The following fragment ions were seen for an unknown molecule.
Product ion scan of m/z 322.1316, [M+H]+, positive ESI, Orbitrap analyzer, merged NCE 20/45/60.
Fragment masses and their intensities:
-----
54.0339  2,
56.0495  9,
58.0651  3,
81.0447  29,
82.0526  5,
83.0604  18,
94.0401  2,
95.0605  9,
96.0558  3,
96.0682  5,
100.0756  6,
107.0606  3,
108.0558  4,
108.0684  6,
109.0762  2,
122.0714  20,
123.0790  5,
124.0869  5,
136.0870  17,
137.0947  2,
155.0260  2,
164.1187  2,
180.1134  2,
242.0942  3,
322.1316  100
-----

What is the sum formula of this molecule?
C16H20ClN3O2
Substructures:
alcohol; tertiary amine; benzene ring; imidazole; aryl chloride
Structure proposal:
Cc1ccc(Cl)c(OCC(O)CN2CCn3cncc3C2)c1
